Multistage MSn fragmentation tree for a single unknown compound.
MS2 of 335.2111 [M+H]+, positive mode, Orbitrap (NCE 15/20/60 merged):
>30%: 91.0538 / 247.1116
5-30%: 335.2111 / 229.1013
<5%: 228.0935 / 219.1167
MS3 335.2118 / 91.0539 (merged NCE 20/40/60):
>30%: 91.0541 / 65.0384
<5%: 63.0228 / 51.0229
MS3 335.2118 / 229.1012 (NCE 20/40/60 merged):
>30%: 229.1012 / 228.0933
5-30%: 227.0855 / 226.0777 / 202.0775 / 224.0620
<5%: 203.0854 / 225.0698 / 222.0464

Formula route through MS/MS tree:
C22H27N2O+, minus C15H20N2O gives C7H7+
C22H27N2O+, minus C4H14N2O gives C18H13+
{"formula": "C22H26N2O", "name": "N-{[2-(benzyloxy)-1-naphthyl]methyl}-N-[2-(dimethylamino)ethyl]amine", "smiles": "CN(C)CCNCc1c(OCc2ccccc2)ccc2ccccc12"}
